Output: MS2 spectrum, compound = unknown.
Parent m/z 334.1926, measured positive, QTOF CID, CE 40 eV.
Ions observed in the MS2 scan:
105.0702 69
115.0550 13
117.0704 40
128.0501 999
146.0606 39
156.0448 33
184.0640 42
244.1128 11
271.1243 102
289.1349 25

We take [M+H]+, so the intact neutral weighs 334.1926 - 1.0073 = 333.1853 Da.
Mass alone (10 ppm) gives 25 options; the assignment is C21H23N3O, error +3.6 ppm, RDBE 12.
Consistent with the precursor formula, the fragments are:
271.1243 C19H15N2+, loss of C2H9NO
184.0640 C11H8N2O+, loss of C10H16N
156.0448 C10H6NO+, loss of C11H18N2
128.0501 C9H6N+, loss of C12H18N2O
117.0704 C9H9+, loss of C12H15N3O
105.0702 C8H9+, loss of C13H15N3O
Proposed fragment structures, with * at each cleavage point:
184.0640 *CNC(=O)c1nccc2ccccc12
156.0448 *C(=O)c1nccc2ccccc12
128.0501 *c1nccc2ccccc12
117.0704 *CC(*)c1ccc(C)cc1
Our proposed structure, Cc1ccc(C(CNC(=O)c2nccc3ccccc23)N(C)C)cc1, matches the formula C21H23N3O.
